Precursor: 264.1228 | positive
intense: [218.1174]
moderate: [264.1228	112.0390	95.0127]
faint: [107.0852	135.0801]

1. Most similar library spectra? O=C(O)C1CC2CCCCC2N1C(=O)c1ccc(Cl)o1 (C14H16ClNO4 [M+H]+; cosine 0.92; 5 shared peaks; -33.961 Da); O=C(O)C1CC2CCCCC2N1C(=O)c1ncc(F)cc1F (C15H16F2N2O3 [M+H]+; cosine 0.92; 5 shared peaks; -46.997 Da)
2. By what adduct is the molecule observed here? [M+H]+
3. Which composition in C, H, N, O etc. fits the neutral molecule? C14H17NO4
4. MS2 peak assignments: 218.1174 C13H16NO2+; 112.0390 C5H6NO2+; 95.0127 C5H3O2+
5. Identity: 1-(furan-2-carbonyl)-octahydro-1H-indole-2-carboxylic acid
6. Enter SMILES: c1ccc(C(=O)N2C(C(=O)O)CC3CCCCC32)o1
7. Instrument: Orbitrap ID-X
8. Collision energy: NCE 20%
